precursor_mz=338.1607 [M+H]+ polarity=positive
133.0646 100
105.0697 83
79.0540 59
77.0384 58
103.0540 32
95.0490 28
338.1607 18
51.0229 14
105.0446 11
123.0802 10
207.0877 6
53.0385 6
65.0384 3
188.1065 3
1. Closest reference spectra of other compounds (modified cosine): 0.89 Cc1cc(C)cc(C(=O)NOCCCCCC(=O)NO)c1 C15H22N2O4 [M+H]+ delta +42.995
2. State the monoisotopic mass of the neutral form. 337.1539
3. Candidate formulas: C18H19N5O2 (-1.3 ppm), C10H21ClFN9O (-2.2 ppm), C11H24F4N3O2P (-2.4 ppm), C15H20FN5O3 (-4.7 ppm); 19 CHNOPSFCl formulas within 5 ppm
4. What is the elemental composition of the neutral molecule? C18H19N5O2
5. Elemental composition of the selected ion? C18H20N5O2+
6. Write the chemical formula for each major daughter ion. 133.0646 C9H9O+; 105.0697 C8H9+; 77.0384 C6H5+
7. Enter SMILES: Cc1ccc(C(=O)N2CC(Oc3cc(C)nc4ncnn34)C2)c(C)c1
8. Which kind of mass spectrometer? Orbitrap ID-X, MSn scans merged into one pseudo-MS2
9. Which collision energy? merged NCE 20/30/40/60
